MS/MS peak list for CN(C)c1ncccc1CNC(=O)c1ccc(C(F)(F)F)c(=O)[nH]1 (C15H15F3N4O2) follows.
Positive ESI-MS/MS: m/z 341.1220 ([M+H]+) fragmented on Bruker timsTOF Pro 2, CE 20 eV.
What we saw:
pk 123.092 55, pk 135.093 100, pk 199.032 5, pk 219.038 11, pk 341.122 34
